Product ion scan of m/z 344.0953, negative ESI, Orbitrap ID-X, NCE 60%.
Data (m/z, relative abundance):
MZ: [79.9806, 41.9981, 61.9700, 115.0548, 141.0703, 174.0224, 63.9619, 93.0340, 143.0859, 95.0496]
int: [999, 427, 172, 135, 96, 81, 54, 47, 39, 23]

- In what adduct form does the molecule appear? [M-H]-
- Neutral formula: C18H19NO4S
- Give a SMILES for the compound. Cc1cc(S(=O)(=O)NC(=O)C2CC23CCc2ccccc23)c(C)o1
